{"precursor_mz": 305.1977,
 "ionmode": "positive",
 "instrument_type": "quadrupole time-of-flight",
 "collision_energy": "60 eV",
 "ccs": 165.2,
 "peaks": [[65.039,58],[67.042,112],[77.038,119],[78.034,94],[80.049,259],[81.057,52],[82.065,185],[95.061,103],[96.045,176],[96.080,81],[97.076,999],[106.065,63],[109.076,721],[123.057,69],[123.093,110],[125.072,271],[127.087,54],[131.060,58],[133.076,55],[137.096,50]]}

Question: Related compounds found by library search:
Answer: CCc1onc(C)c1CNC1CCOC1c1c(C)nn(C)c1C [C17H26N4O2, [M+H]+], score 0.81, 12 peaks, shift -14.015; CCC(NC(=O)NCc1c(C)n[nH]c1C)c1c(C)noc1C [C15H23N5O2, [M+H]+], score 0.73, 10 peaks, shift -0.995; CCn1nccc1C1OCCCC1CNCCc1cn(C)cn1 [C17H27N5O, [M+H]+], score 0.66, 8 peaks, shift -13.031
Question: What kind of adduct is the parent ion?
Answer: [M+H]+
Question: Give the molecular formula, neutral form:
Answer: C16H24N4O2
Question: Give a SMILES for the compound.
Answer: CCc1noc(C)c1CNC1CCOC1c1cnn(C)c1C
Question: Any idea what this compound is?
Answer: (2R,3S)-2-(1,5-dimethyl-1H-pyrazol-4-yl)-N-[(3-ethyl-5-methyl-1,2-oxazol-4-yl)methyl]oxolan-3-amine
